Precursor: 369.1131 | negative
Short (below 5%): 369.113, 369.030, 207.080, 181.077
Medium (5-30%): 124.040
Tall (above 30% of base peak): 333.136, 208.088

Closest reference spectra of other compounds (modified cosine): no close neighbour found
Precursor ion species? [M+Cl]-
Monoisotopic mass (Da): 334.1430
Candidate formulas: C19H18N4O2 (+2.2 ppm), C9H16F2N10O2 (+3.4 ppm), C13H25F3O4S (+3.4 ppm); 30 CHNOPSFCl formulas within 5 ppm
Neutral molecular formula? C19H18N4O2
Main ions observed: 333.136 C19H17N4O2-, 208.088 C13H10N3-, 124.040 C6H6NO2-
Enter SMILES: O=C(CNC(=O)C1CC1)Nc1ccc(-n2cnc3ccccc32)cc1
MS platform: Orbitrap ID-X
Energy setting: stepped or merged NCE 15/20/60
